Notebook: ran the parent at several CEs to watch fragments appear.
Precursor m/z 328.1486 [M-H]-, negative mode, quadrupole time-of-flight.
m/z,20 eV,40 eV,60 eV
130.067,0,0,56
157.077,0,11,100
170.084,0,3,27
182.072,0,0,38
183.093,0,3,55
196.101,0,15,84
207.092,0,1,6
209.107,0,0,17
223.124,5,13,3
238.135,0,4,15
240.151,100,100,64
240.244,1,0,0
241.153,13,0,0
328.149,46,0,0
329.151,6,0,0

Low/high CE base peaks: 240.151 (C15H18N3-) / 157.077 (C10H9N2-).
State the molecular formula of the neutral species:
C18H23N3OS
2D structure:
CSCC(=O)N1CCCCC1c1nc(-c2ccc(C)cc2)c[nH]1
Which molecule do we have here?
1-{2-[4-(4-methylphenyl)-1H-imidazol-2-yl]piperidin-1-yl}-2-(methylsulfanyl)ethan-1-one
